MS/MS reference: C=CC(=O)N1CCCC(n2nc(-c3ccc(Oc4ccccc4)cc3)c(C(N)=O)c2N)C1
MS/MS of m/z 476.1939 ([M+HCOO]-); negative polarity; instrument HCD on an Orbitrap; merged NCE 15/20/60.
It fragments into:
> (41.9981) 5
> (44.9978) 4
> (173.0589) 4
> (250.0975) 18
> (275.0928) 6
> (276.0767) 3
> (293.1034) 21
> (430.1868) 100
